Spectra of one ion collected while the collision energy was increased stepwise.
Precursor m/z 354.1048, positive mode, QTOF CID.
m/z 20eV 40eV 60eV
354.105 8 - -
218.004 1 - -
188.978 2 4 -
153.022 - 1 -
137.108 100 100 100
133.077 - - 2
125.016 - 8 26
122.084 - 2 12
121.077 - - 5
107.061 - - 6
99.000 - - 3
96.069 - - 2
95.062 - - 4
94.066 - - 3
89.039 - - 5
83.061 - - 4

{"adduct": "[M+H]+", "fragments": "137.108 C8H13N2+, 122.084 C7H10N2+", "formula": "C16H20ClN3O2S", "smiles": "Cc1ccc(S(=O)(=O)N2CC(C)(C)C2c2nccn2C)cc1Cl", "name": "2-[1-(3-chloro-4-methylbenzenesulfonyl)-3,3-dimethylazetidin-2-yl]-1-methyl-1H-imidazole"}
